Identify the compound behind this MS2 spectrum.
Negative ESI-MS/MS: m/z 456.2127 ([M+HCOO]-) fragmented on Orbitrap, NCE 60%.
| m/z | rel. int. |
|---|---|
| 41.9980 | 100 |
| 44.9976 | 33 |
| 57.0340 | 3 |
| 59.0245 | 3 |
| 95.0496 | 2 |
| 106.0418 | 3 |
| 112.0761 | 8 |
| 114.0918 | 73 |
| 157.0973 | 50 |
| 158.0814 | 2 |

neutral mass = 411.2158
precursor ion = C24H30N3O6-
fragments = 157.0973 C7H13N2O2-; 114.0918 C6H12NO-; 112.0761 C6H10NO-; 57.0340 C3H5O-; 44.9976 CHO2-; 41.9980 CNO-
diagnostic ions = 41.9980 = cyanate
formula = C23H29N3O4
rdbe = 11
groups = methoxy, urea, carbamate, benzene ring
smiles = COc1ccc(CCNC(=O)NC2CCCC(OC(=O)Nc3ccccc3)C2)cc1
